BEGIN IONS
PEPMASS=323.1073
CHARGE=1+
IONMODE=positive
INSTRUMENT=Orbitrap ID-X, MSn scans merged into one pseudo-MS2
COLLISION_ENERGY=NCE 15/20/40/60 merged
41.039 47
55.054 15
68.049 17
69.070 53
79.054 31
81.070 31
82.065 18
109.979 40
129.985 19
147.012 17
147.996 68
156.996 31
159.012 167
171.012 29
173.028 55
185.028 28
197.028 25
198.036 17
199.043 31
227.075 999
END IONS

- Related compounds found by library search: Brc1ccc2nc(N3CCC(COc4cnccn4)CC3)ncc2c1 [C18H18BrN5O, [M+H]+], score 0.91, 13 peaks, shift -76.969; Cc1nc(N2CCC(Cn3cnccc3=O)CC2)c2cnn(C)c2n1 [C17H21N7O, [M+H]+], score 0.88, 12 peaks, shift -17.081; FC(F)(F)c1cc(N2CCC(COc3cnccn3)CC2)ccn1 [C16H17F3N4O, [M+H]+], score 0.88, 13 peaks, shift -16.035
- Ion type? [M+H]+
- Candidate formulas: C15H16ClFN4O (+1.1 ppm), C9H20F2N2O6S (-3.1 ppm), C15H18N2O4S (+4.0 ppm); 34 CHNOPSFCl formulas within 5 ppm
- Molecular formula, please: C15H16ClFN4O
- Precursor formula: C15H17ClFN4O+
- Which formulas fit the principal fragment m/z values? 227.075 C11H13ClFN2+, 173.028 C7H7ClFN2+, 159.012 C6H5ClFN2+
- Which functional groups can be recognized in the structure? pyridine; piperidine; pyrimidine; aryl fluoride; aryl chloride
- Report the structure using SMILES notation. Fc1cc(Cl)cnc1N1CCC(COc2ncccn2)CC1
